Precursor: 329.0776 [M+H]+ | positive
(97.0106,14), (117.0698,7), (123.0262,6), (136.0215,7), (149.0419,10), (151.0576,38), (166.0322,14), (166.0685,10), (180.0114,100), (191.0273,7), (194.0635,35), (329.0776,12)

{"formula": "C17H16N2OS2", "smiles": "O=C(c1nc2ccccc2s1)N1CCC(c2ccsc2)CC1", "instrument": "Orbitrap ID-X", "collision_energy": "NCE 45%"}
